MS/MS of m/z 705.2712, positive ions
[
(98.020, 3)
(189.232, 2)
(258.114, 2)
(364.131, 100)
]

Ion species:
[2M+Na]+
So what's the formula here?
C15H23N3O4S
DBE:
6
Structure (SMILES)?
CCN1C(C)CN(S(=O)(=O)c2ccc(C(=O)OC)nc2)CC1C
Identified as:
methyl 5-{[(3R,5S)-4-ethyl-3,5-dimethylpiperazin-1-yl]sulfonyl}pyridine-2-carboxylate
Instrument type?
Bruker timsTOF Pro 2
Which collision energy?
40 eV
CCS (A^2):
267.3
